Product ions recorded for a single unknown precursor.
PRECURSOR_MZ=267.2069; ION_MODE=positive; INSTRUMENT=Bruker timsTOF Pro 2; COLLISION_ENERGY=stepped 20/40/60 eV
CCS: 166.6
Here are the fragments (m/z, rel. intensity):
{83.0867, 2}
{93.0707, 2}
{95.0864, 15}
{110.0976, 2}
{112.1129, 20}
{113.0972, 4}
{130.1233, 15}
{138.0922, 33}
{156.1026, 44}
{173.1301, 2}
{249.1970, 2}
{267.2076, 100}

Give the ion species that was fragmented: [M+H]+
Elemental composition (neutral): C15H26N2O2
SMILES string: CC1(C)CN(C(=O)NCC2=CCCCC2)CCC1O
